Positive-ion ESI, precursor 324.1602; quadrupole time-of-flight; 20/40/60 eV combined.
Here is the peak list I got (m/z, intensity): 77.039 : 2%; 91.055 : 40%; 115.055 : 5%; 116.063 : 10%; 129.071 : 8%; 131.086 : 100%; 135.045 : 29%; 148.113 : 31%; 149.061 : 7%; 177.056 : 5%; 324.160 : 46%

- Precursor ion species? [M+H]+
- Provide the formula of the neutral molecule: C20H21NO3
- Tentative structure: c12c(CCC(=O)NCC3CCc4ccccc43)cccc1OCO2
